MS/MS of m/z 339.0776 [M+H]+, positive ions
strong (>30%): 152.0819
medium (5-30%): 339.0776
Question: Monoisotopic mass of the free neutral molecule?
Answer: 338.0701
Question: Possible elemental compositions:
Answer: C15H16Cl2N4O (+0.6 ppm), C14H16ClN4O2P (+1.1 ppm), C15H18ClF3OS (-4.7 ppm); 56 CHNOPSFCl formulas within 5 ppm
Question: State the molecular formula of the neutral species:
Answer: C15H16Cl2N4O
Question: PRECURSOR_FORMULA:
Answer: C15H17Cl2N4O+
Question: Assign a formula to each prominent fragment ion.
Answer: 152.0819 C7H10N3O+
Question: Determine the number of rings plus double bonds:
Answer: 9
Question: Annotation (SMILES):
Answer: Cn1ccnc(N2CCN(c3cccc(Cl)c3Cl)CC2)c1=O
Question: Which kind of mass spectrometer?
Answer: Orbitrap ID-X
Question: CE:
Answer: 20% (normalized)
